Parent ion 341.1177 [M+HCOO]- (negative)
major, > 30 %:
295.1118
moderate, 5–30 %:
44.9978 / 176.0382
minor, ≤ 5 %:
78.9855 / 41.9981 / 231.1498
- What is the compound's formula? C14H20N2O3S
- SMILES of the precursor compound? Cc1cccc(CNC2(C(N)=O)CCS(=O)(=O)CC2)c1
- Which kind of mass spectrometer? Orbitrap ID-X
- Energy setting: NCE 20%
